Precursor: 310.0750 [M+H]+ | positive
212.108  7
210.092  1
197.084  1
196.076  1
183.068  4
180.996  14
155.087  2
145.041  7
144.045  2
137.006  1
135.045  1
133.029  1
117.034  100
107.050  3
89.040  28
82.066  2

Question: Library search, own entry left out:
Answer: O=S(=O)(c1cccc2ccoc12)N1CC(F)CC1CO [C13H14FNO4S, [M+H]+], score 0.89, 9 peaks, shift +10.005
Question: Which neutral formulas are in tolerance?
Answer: C13H13FN3O3P (-0.4 ppm), C9H18F3NO3S2 (-1.0 ppm), C14H15NO5S (+2.0 ppm); 58 CHNOPSFCl formulas within 10 ppm
Question: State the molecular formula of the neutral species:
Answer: C14H15NO5S
Question: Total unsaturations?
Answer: 8
Question: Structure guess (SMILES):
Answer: CC1CN(S(=O)(=O)c2cccc3ccoc23)CC1C(=O)O
Question: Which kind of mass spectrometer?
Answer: Bruker timsTOF Pro 2
Question: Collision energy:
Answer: 40 eV
Question: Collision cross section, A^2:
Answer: 161.2
